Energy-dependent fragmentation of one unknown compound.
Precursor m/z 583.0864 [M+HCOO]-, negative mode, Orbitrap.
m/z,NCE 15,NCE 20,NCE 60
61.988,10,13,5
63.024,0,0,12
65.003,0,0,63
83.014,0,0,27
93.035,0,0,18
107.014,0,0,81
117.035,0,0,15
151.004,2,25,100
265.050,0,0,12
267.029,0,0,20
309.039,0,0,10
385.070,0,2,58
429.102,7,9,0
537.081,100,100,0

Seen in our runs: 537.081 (C30H17O10-) tops the low-energy scan, 151.004 (C7H3O4-) tops the high-energy scan.
Q: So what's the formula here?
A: C30H18O10
Q: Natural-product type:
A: Shikimates and Phenylpropanoids; Flavonoids
Q: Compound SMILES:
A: O=c1c(-c2c(O)cc(O)c3c(=O)cc(-c4ccc(O)cc4)oc23)c(-c2ccc(O)cc2)oc2cc(O)cc(O)c12
Q: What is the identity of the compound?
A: 3,8'-Biapigenin
Q: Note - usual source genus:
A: Hypericum
